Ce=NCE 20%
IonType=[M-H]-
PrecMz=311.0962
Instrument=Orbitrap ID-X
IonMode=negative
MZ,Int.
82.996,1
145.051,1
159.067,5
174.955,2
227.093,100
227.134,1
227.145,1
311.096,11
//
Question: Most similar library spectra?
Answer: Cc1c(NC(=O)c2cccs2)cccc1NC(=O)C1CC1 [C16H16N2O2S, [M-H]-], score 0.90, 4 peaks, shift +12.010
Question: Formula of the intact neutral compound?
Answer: C16H16N4OS
Question: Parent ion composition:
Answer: C16H15N4OS-
Question: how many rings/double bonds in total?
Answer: 11
Question: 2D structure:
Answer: OC(CNc1ncnc2ncccc12)(c1cccs1)C1CC1
